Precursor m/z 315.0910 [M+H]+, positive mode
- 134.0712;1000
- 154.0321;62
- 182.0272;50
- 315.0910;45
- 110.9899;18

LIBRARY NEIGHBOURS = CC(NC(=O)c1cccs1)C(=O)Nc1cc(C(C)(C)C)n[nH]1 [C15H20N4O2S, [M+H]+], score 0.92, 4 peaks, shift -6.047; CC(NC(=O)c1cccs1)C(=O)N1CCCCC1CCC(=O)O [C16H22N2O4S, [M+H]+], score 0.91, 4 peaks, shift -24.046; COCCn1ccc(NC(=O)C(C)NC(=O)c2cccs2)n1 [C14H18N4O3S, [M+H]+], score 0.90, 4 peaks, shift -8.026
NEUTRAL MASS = 314.0837
CANDIDATE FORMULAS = C15H14N4O2S (-0.1 ppm), C7H15F5N4O2S (+0.4 ppm), C9H20Cl2N6S (-3.2 ppm), C9H17Cl2FN6O (+3.9 ppm), C8H17ClFN6O2P (+4.5 ppm); 30 CHNOPSFCl formulas within 5 ppm
FORMULA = C15H14N4O2S
FRAGMENTS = 182.0272 C8H8NO2S+; 154.0321 C7H8NOS+; 134.0712 C7H8N3+
GROUPS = amide; benzene ring; thiophene; imidazole
NAME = N-(1H-1,3-BENZODIAZOL-2-YL)-2-[(THIOPHEN-3-YL)FORMAMIDO]PROPANAMIDE
SMILES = CC(NC(=O)c1ccsc1)C(=O)Nc1nc2ccccc2[nH]1
INSTRUMENT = Orbitrap ID-X
COLLISION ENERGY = NCE 20%
